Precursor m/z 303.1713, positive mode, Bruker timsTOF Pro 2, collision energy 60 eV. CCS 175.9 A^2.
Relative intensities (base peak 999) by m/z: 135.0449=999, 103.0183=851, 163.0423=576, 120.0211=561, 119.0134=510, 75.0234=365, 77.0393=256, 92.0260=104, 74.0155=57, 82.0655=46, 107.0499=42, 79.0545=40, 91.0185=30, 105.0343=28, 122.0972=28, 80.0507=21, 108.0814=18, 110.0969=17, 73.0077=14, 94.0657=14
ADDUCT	[M+H]+
FORMULA	C17H22N2O3
GROUPS	ester; amide; methoxy; tertiary amine; benzene ring; pyrrolidine
SMILES	COC(=O)c1ccc(C(=O)NCC2CCN(C3CC3)C2)cc1
NAME	methyl 4-{[(1-cyclopropylpyrrolidin-3-yl)methyl]carbamoyl}benzoate
